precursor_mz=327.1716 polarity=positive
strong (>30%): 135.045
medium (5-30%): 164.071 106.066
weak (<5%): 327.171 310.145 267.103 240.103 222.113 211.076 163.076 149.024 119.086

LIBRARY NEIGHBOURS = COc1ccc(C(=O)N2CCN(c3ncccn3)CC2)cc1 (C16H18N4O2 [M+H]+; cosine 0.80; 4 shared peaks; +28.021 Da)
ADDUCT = [M+H]+
NEUTRAL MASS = 326.1630
FORMULA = C19H22N2O3
FRAGMENTS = 164.071 C9H10NO2+, 135.045 C8H7O2+, 106.066 C7H8N+
GROUPS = amide; primary amine; benzene ring
NAME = 3-amino-N-[(1,3-dioxaindan-5-yl)methyl]-N,2-dimethyl-3-phenylpropanamide
SMILES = O1COc2ccc(CN(C)C(=O)C(C)C(N)c3ccccc3)cc21
INSTRUMENT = Bruker timsTOF Pro 2
COLLISION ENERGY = 20 eV
CCS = 175.6
